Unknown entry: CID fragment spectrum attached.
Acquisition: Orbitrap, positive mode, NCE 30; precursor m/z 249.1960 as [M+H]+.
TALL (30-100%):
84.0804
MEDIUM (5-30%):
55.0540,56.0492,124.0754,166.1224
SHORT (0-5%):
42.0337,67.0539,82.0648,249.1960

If [M+H]+ is correct, the neutral compound is 249.1960 - 1.0073 = 248.1887 Da.
Lone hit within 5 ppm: C15H24N2O; error -0.6 ppm; RDBE 5.
My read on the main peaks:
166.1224 C10H16NO+, loss of C5H9N
124.0754 C7H10NO+, loss of C8H15N
84.0804 C5H10N+, loss of C10H15NO; tetrahydropyridinium (piperidine type)
56.0492 C3H6N+, loss of C12H19NO
55.0540 C4H7+, loss of C11H18N2O
Cleavage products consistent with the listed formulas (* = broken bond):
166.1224 *c1cc(OC(C)C)c(N)cc1C
124.0754 *Oc1cc(*)c(C)cc1N
84.0804 *C1CCNCC1
The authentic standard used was 2-isopropoxy-5-methyl-4-(piperidin-4-yl)aniline, C15H24N2O, SMILES Cc1cc(N)c(OC(C)C)cc1C1CCNCC1.
